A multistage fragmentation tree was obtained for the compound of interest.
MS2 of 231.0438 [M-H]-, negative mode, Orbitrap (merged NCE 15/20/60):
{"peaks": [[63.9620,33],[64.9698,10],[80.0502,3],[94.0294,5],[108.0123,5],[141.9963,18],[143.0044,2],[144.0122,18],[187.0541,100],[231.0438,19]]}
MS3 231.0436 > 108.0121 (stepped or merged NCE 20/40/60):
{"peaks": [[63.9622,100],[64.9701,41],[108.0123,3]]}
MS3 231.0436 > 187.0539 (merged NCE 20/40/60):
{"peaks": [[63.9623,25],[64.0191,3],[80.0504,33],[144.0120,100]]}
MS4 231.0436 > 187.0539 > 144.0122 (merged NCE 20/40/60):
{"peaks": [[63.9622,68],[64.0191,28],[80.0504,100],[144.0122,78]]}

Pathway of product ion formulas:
C8H11N2O4S- -(C6H5NO2)-> C2H6NO2S-
C8H11N2O4S- -(CO2)-> C7H11N2O2S- -(C2H5N)-> C5H6NO2S-
1. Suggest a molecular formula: C8H12N2O4S
2. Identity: 4-(dimethylsulfamoyl)-1-methyl-1H-pyrrole-2-carboxylic acid
3. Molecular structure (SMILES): CN(C)S(=O)(=O)c1cc(C(=O)O)n(C)c1
